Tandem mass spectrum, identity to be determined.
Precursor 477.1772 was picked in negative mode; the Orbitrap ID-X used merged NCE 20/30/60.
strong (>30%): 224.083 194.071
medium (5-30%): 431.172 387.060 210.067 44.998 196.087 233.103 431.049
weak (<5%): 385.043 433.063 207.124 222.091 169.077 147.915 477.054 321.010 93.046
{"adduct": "[M+HCOO]-", "formula": "C24H24N4O4", "smiles": "COc1ccc(C(C)NC(=O)Cn2c(=O)n(-c3ccccc3)c3ncccc32)cc1OC", "name": "N-[1-(3,4-DIMETHOXYPHENYL)ETHYL]-2-{2-OXO-3-PHENYL-1H,2H,3H-IMIDAZO[4,5-B]PYRIDIN-1-YL}ACETAMIDE"}
